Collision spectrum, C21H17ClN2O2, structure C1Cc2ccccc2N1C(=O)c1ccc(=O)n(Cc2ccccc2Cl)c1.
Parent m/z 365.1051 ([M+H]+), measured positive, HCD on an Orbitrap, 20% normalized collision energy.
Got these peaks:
tall (above 30% of base peak)	125.0150 [C7H6Cl+] / 365.1046 [C21H18ClN2O2+]
medium (5-30%)	122.0234 [C6H4NO2+] / 244.0886 / 246.0315 [C13H9ClNO2+]
short (below 5%)	146.0598 [C9H8NO+] / 253.0970 [C15H13N2O2+]
